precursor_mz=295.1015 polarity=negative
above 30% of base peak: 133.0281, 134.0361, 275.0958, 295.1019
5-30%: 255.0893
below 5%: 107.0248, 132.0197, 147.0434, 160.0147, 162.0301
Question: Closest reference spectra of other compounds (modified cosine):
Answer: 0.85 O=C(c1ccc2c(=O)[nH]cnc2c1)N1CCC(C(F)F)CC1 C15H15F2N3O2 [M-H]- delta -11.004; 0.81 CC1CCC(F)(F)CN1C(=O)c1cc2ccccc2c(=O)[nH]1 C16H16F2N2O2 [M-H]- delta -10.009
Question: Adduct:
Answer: [M-H]-
Question: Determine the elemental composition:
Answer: C13H14F2N4O2
Question: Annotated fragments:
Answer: 275.0958 C13H12FN4O2-; 255.0893 C13H11N4O2-; 134.0361 C6H4N3O-
Question: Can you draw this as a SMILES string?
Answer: O=C(c1ccc2[nH]c(=O)[nH]c2n1)N1CCC(C(F)F)CC1
Question: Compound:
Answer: 5-[4-(difluoromethyl)piperidine-1-carbonyl]-1H,2H,3H-imidazo[4,5-b]pyridin-2-one
Question: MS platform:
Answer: Bruker timsTOF Pro 2
Question: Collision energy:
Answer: 40 eV
Question: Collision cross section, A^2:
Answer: 169.3
